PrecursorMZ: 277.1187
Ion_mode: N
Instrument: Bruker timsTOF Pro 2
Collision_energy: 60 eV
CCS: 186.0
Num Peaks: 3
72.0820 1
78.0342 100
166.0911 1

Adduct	[M-H]-
Candidate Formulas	C14H18N2O4 (-2.4 ppm), C14H24ClFS (-4.1 ppm), C12H17F3N2O2 (+6.3 ppm); 21 CHNOPSFCl formulas within 10 ppm
Formula	C14H18N2O4
Groups	carboxylic acid; amide; pyridine
Smiles	O=C(O)CCN(CC1CCCO1)C(=O)c1ccncc1
